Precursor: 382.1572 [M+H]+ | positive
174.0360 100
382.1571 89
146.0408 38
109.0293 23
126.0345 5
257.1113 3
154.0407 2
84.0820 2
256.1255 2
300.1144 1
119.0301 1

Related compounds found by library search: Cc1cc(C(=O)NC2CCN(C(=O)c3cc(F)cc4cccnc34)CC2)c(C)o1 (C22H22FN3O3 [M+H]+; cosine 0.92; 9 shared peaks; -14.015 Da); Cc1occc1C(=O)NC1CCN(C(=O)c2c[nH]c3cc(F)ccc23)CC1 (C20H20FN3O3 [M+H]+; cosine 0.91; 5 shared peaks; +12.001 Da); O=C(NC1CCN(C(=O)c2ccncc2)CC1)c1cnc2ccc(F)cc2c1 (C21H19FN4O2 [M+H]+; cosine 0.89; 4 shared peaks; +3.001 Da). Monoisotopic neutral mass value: 381.1489. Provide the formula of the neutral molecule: C21H20FN3O3. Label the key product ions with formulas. 174.0360 C10H5FNO+; 146.0408 C9H5FN+. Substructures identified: amide; benzene ring; pyridine; piperidine; furan; aryl fluoride. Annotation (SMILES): Cc1occc1C(=O)NC1CCN(C(=O)c2cc(F)cc3cccnc23)CC1. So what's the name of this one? N-[1-(6-fluoroquinoline-8-carbonyl)piperidin-4-yl]-2-methylfuran-3-carboxamide. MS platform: Bruker timsTOF Pro 2. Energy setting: 20/40/60 eV combined. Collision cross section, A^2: 186.7.
